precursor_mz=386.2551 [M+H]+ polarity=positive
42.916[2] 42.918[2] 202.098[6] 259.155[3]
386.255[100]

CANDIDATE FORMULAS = C21H31N5O2 (+0.1 ppm), C21H39NOS2 (+1.3 ppm), C18H35ClF3N3 (+1.7 ppm), C18H32FN5O3 (-2.8 ppm), C16H31F4N5O (+3.5 ppm); 16 CHNOPSFCl formulas within 5 ppm
FORMULA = C21H31N5O2
GROUPS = methoxy, tertiary amine, benzene ring, piperazine, morpholine, pyrimidine
SMILES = COc1cccc2ncnc(N3CCN(CC4CN(C(C)C)CCO4)CC3)c12
INSTRUMENT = Orbitrap ID-X
COLLISION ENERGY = 20% (normalized)
